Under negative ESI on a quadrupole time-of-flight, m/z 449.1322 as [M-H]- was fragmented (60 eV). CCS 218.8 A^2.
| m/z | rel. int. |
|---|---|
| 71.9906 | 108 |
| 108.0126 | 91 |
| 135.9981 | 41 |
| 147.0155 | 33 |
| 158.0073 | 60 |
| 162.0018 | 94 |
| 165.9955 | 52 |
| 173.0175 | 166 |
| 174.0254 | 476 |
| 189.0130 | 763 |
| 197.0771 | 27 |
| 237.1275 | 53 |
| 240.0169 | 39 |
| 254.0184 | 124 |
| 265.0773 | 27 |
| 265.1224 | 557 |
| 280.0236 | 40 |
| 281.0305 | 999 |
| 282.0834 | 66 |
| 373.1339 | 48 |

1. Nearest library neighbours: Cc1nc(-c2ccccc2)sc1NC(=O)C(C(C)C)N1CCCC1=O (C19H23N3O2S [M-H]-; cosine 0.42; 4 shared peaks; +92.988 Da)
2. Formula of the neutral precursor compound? C20H26N4O4S2
3. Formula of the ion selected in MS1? C20H25N4O4S2-
4. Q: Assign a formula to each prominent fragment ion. 165.9955 C7H4NO2S-; 158.0073 C9H4NS-; 108.0126 C2H6NO2S-
5. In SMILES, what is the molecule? CC(=O)NC1(C(=O)Nc2nc(-c3ccc(S(=O)(=O)N(C)C)cc3)cs2)CCCCC1
